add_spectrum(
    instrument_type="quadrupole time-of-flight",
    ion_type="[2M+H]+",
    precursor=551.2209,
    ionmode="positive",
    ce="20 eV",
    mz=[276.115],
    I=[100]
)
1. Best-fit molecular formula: C14H14FN3O2
2. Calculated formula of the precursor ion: C28H29F2N6O4+
3. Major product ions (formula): 276.115 C14H15FN3O2+
